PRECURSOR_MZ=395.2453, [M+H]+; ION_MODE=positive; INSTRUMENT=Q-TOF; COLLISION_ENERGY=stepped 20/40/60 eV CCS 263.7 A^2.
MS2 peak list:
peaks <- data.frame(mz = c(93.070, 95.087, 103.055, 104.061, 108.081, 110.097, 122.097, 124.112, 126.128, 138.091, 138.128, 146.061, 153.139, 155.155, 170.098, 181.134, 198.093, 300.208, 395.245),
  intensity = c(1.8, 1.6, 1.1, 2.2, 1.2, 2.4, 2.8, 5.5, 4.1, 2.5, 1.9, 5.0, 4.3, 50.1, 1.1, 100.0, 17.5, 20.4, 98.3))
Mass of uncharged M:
394.2369
Calculated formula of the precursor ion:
C23H31N4O2+
Main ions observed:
300.208 C18H26N3O+; 181.134 C10H17N2O+; 155.155 C9H19N2+
m/z 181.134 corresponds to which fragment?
C10H17N2O+
Proposed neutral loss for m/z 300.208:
C5H5NO
Deduce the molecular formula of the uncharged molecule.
C23H30N4O2
Total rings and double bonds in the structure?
11
What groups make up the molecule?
tertiary amine; urea; benzene ring; pyridine; piperidine; pyrrolidine
Putative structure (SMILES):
CN1CCCC2(CCN(C(=O)NCc3ccc(Cn4ccccc4=O)cc3)C2)C1
